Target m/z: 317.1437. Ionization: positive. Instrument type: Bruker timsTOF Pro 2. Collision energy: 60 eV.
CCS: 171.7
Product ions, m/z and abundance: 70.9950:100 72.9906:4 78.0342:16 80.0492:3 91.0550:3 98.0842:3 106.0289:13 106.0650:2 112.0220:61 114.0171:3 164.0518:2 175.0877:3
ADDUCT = [M+H]+
FORMULA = C16H20N4OS
GROUPS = amide, tertiary amine, pyridine, thiazole
SMILES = Cc1nc(CN2CCCN(C(=O)c3ccncc3)CC2)cs1
